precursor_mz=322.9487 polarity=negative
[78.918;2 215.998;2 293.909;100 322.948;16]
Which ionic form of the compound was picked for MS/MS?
[M-H]-
Formula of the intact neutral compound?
C12H9BrN2O2S
What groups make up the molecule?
benzene ring, thiophene, pyrimidine, aryl bromide
SMILES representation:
c1cc2c(sc3nc[nH]c(=O)c32)c(OCC)c1Br
MS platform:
Orbitrap ID-X
Collision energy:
NCE 30
